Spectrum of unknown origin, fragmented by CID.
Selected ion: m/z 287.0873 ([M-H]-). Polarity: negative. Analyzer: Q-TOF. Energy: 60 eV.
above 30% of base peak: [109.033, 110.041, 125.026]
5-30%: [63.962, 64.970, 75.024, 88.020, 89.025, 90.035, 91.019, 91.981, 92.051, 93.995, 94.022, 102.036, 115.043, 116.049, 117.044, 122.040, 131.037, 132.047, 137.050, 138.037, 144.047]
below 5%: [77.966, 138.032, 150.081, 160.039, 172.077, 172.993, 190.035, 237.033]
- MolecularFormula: C12H17FN2O3S
- SMILES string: CNS(=O)(=O)c1ccc(NC2CCCC2O)c(F)c1
